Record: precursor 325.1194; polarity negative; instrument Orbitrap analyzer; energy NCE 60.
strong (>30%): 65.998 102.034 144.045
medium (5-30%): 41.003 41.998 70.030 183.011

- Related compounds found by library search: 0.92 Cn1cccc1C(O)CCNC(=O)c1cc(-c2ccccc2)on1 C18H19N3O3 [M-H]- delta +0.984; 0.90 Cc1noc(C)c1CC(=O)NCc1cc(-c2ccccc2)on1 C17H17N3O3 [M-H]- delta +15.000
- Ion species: [M-H]-
- Possible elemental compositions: C18H18N2O4 (+0.1 ppm), C16H20F2N2OS (+0.7 ppm), C13H27ClN2OS2 (+4.1 ppm); 27 CHNOPSFCl formulas within 5 ppm
- Neutral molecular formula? C18H18N2O4
- The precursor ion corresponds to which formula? C18H17N2O4-
- Which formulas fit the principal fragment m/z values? 70.030 C3H4NO-, 65.998 C3NO-, 41.998 CNO-, 41.003 C2HO-
- For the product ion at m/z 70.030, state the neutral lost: C15H13NO3
- Determine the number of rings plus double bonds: 11
- What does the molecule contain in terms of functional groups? amide; alcohol; benzene ring; furan
- What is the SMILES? CC(O)(CNC(=O)c1cc(-c2ccccc2)on1)Cc1ccco1
